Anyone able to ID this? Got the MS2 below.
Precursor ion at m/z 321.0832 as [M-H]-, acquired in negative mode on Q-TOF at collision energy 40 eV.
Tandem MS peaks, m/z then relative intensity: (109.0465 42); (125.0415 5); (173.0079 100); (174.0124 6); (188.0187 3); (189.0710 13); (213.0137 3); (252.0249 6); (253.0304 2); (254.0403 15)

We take [M-H]-, so the intact neutral weighs 321.0832 + 1.0073 = 322.0905 Da.
Mass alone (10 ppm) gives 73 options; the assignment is C14H15FN4O2S, error +1.6 ppm, RDBE 9.
The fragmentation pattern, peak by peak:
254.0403 C10H9FN3O2S-, loss of C4H5N
252.0249 C10H7FN3O2S-, loss of C4H7N
173.0079 C7H6FO2S-, loss of C7H8N4
109.0465 C7H6F-, loss of C7H8N4O2S
Cleaved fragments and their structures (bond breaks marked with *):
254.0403 *n1ccc(NS(=O)(=O)c2cc(C)cc(F)c2)n1
252.0249 *n1ccc(NS(=O)(=O)c2cc(C)cc(F)c2)n1
173.0079 *S(=O)(=O)c1cc(C)cc(F)c1
109.0465 *c1cc(C)cc(F)c1
It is N-[1-(3-cyanopropyl)-1H-pyrazol-3-yl]-3-fluoro-5-methylbenzene-1-sulfonamide, C14H15FN4O2S; SMILES string Cc1cc(F)cc(S(=O)(=O)Nc2ccn(CCCC#N)n2)c1.
